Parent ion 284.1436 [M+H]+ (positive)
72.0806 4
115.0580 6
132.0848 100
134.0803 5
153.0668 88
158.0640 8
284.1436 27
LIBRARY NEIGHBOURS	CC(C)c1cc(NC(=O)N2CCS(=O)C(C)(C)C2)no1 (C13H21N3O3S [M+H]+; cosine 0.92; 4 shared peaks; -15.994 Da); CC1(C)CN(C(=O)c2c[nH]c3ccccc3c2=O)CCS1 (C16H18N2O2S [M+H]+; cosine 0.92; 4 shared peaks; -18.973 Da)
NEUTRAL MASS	283.1354
CANDIDATE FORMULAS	C13H21N3O2S (+3.1 ppm), C9H21N3O7 (-5.7 ppm), C15H22ClNO2 (+8.5 ppm); 20 CHNOPSFCl formulas within 10 ppm
FORMULA	C13H21N3O2S
FRAGMENTS	158.0640 C7H12NOS+; 153.0668 C7H9N2O2+; 132.0848 C6H14NS+; 115.0580 C6H11S+; 72.0806 C4H10N+
RDBE	5
SMILES	CC(C)c1cc(NC(=O)N2CCSC(C)(C)C2)no1
INSTRUMENT	Bruker timsTOF Pro 2
COLLISION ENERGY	20 eV
CCS	169.7
